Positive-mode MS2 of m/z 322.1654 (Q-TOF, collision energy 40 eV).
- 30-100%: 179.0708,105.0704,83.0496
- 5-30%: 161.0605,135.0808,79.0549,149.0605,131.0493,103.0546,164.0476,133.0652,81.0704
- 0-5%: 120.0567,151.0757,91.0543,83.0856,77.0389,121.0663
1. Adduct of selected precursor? [M+H]+
2. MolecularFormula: C17H23NO5
3. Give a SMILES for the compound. C1C(C)OC(C)C1C(=O)NCCc1ccc(C(=O)O)cc1OC
